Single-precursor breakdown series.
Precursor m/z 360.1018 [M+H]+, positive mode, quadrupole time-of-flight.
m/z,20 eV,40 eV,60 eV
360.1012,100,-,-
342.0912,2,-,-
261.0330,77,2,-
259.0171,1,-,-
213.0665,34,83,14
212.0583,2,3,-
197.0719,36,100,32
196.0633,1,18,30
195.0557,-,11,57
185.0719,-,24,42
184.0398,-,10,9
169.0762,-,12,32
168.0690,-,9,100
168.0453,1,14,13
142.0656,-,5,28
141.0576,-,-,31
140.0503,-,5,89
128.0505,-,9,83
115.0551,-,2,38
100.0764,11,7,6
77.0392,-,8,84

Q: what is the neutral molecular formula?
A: C17H17N3O4S
Q: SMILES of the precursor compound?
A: O=S(=O)(c1cnc2onc(-c3ccccc3)c2c1)N1CCC(O)CC1
